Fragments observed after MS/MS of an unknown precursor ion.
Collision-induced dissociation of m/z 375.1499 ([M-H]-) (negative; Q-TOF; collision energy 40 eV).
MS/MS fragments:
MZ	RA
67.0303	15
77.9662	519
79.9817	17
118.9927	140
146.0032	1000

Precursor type [M-H]-; M(neutral) = 375.1499 + 1.0073 = 376.1572 Da.
Formula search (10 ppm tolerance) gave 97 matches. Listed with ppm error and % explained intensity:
C18H24N4O3S +0.7 ppm, 100%
C17H26ClFN2O4 +1.8 ppm, 100%
C16H26FN2O5P +2.2 ppm, 100%
C15H25FN4O4S -2.3 ppm, 100%
Rather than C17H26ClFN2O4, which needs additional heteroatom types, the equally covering C18H24N4O3S is selected (+0.7 ppm, RDBE 9).
Proposed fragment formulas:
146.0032 C3H4N3O2S-, loss of C15H19NO
77.9662 NO2S-, loss of C18H23N3O
Match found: C18H24N4O3S / NS(=O)(=O)c1cnn(CCC(=O)N2CCCC2CCc2ccccc2)c1
